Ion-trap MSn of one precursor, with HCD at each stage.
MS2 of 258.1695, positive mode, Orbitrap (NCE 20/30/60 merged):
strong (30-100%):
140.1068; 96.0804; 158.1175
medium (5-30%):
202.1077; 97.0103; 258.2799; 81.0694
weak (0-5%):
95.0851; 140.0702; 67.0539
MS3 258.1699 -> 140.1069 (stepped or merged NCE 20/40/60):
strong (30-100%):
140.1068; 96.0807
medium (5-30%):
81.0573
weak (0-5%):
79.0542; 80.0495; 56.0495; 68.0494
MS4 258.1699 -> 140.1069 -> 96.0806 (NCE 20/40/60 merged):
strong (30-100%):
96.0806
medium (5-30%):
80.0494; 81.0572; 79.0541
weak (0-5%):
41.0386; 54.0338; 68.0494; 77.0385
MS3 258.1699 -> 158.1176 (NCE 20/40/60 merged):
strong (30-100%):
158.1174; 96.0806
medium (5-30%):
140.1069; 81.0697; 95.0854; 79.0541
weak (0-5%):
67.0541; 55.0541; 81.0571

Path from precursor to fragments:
C13H24NO4+ -(C5H10O3)-> C8H14NO+ -(C2H4O)-> C6H10N+
C13H24NO4+ -(C5H8O2)-> C8H16NO2+
Precursor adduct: [M+H]+. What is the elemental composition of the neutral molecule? C13H23NO4. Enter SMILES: CC(C)(C)OC(=O)N1CCCC(CCC(=O)O)C1.
